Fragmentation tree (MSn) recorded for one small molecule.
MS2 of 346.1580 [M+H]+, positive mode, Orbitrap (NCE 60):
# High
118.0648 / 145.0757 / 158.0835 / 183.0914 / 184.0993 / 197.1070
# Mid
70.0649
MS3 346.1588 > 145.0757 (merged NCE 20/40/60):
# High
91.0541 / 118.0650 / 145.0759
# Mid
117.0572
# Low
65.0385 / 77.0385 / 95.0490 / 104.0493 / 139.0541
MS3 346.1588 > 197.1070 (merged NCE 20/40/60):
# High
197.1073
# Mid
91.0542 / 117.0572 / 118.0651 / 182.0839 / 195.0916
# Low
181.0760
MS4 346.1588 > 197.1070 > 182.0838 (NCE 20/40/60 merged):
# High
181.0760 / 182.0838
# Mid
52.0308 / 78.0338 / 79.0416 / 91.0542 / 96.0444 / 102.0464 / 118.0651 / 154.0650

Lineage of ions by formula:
C18H24N3O2S+ -(C9H15NO2S)-> C9H9N2+
C18H24N3O2S+ -(C5H11NO2S)-> C13H13N2+ -(CH3)-> C12H10N2+
{"formula": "C18H23N3O2S", "smiles": "O=S(=O)(CCC1CC1)N1CCCC1c1ncc(-c2ccccc2)[nH]1"}
